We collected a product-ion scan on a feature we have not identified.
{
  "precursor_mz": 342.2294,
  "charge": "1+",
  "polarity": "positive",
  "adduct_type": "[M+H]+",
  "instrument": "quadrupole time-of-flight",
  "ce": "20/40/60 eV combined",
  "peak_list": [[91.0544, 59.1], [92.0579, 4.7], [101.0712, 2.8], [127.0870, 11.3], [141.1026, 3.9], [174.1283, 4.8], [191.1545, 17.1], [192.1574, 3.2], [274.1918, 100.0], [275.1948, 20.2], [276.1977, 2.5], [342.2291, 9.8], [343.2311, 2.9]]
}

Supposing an [M+H]+ ion, M works out to 342.2294 - 1.0073 = 341.2221 Da.
The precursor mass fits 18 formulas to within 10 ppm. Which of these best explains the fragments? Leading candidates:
C19H27N5O +1.7 ppm, 86%
C16H28FN5O2 -1.7 ppm, 45%
C17H32N3O2P -3.2 ppm, 45%
C12H32N5O4P +8.6 ppm, 55%
Going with C19H27N5O here - most fragments fit it, +1.7 ppm off, RDBE 9.
Interpreting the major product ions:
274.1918 C16H24N3O+, loss of C3H4N2
191.1545 C12H19N2+, loss of C7H9N3O
174.1283 C12H16N+, loss of C7H12N4O
141.1026 C7H13N2O+, loss of C12H15N3
127.0870 C6H11N2O+, loss of C13H17N3
91.0544 C7H7+, loss of C12H21N5O; benzyl/tropylium
Parts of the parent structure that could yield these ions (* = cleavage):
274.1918 *CC(C)NC(=O)N1CCN(Cc2ccccc2)CC1C
191.1545 *N1CCN(Cc2ccccc2)CC1C
174.1283 *CCN(Cc1ccccc1)CC(*)C
141.1026 *CN1CCN(C(*)=O)C(C)C1
Everything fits CC(Cn1ccnc1)NC(=O)N1CCN(Cc2ccccc2)CC1C, a C19H27N5O molecule.
